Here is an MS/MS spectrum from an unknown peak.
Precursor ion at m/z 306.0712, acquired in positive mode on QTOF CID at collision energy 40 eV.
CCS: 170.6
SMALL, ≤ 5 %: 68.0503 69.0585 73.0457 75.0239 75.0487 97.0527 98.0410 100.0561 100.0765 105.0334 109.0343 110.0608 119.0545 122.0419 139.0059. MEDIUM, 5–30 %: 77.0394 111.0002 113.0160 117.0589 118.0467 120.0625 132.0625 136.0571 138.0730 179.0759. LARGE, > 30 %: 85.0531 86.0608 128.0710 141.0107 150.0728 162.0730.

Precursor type [M+H]+; M(neutral) = 306.0712 - 1.0073 = 305.0639 Da.
formula_candidates=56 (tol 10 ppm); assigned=C13H14ClF2NO3; error=+2.9 ppm; rdbe=6
Diagnostic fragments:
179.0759 C7H11F2NO2+, loss of C6H4ClO
162.0730 C7H10F2NO+, loss of C6H5ClO2
150.0728 C6H10F2NO+, loss of C7H5ClO2
141.0107 C7H6ClO+, loss of C6H9F2NO2
128.0710 C6H10NO2+, loss of C7H5ClF2O
120.0625 C5H8F2N+, loss of C8H7ClO3
111.0002 C6H4Cl+, loss of C7H11F2NO3
86.0608 C4H8NO+, loss of C9H7ClF2O2
85.0531 C4H7NO+, loss of C9H8ClF2O2
Answer: C13H14ClF2NO3, O=C(COc1ccc(Cl)cc1)N1CCC(O)(C(F)F)C1
